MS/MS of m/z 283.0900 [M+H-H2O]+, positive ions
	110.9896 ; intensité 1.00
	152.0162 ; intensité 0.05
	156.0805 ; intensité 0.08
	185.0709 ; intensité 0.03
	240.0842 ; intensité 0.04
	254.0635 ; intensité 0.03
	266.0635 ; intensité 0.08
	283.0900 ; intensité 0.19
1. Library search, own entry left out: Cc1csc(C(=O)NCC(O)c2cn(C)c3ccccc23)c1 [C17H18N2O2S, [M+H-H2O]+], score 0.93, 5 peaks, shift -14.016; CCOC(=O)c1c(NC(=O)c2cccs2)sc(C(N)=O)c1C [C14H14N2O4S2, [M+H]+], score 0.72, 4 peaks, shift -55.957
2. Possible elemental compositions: C16H16N2O2S (+0.1 ppm), C16H13F5 (-1.5 ppm), C10H22Cl2N4S (-3.1 ppm); 23 CHNOPSFCl formulas within 5 ppm
3. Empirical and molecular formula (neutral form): C16H16N2O2S
4. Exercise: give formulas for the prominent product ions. 266.0635 C16H12NOS+; 185.0709 C11H9N2O+; 156.0805 C11H10N+; 152.0162 C7H6NOS+; 110.9896 C5H3OS+
5. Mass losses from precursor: H3N (ammonia) to 266.0635
6. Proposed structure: Cn1ccc2cc(C(O)CNC(=O)c3ccsc3)ccc21
7. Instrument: Orbitrap ID-X
8. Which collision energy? NCE 20/30/60 merged
